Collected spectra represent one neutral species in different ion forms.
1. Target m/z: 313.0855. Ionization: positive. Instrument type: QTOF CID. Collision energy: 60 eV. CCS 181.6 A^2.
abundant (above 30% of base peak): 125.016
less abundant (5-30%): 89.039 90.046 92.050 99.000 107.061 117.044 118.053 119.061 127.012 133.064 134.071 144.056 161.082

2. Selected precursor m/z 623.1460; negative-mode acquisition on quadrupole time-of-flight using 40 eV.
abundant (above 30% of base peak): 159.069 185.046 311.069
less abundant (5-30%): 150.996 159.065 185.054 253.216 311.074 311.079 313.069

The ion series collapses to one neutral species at 312.0782 from 313.0855 as [M+H]+, 312.0766 from 623.1460 as [2M-H]-.
formula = C16H13ClN4O
fragments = from the [2M-H]- precursor, 185.046 C9H5N4O-, 150.996 C8H4ClO-
smiles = O=C(Cc1cccc(Cl)c1)Nc1cccc(-c2nnc[nH]2)c1
